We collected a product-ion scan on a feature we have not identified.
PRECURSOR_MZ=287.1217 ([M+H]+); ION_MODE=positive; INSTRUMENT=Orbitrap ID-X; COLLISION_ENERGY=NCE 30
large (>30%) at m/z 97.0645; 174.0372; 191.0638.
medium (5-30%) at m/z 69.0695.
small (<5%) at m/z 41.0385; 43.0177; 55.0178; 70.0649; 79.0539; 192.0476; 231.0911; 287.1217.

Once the [M+H]+ adduct is accounted for, M = 287.1217 - 1.0073 = 286.1144 Da.
The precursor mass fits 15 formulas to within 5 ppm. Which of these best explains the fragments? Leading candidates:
C10H17F3N2O4 +1.3 ppm, 97%
C16H18N2OS +1.5 ppm, 98%
C13H19FN2O2S -2.5 ppm, 67%
C15H20ClFO2 +2.9 ppm, 66%
C14H20FO3P +3.5 ppm, 66%
Peak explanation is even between C16H18N2OS and C10H17F3N2O4. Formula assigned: C16H18N2OS (+1.5 ppm, RDBE 9).
Can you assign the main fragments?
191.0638 C10H11N2S+, loss of C6H8O
174.0372 C10H8NS+, loss of C6H11NO
97.0645 C6H9O+, loss of C10H10N2S
69.0695 C5H9+, loss of C11H10N2OS
Substructure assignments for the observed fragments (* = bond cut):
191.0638 *NCc1csc(-c2ccccc2)n1
174.0372 *Cc1csc(-c2ccccc2)n1
97.0645 *C(=O)C1CC1(C)C
69.0695 *C1CC1(C)C
The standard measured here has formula C16H18N2OS and structure C1(C)(C)CC1C(=O)NCc1csc(-c2ccccc2)n1.
